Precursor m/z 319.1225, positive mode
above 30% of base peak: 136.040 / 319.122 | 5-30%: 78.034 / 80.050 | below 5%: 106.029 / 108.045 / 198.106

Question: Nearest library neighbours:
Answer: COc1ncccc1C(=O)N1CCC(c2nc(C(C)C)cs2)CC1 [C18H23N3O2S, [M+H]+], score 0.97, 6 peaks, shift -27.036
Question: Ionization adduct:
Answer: [M+H]+
Question: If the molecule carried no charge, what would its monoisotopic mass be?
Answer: 318.1150
Question: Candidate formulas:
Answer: C7H20ClFN8OS (-0.3 ppm), C15H18N4O2S (+0.6 ppm), C13H25Cl2FO3 (-3.9 ppm), C14H22O6S (+4.8 ppm), C8H23N4O5PS (+8.0 ppm); 57 CHNOPSFCl formulas within 10 ppm
Question: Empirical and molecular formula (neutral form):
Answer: C15H18N4O2S
Question: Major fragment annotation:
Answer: 136.040 C7H6NO2+; 108.045 C6H6NO+; 106.029 C6H4NO+; 80.050 C5H6N+; 78.034 C5H4N+
Question: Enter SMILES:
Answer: COc1ncccc1C(=O)N1CCN(c2nc(C)cs2)CC1
Question: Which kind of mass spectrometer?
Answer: Bruker timsTOF Pro 2
Question: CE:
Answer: stepped 20/40/60 eV
Question: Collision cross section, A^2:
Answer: 175.6
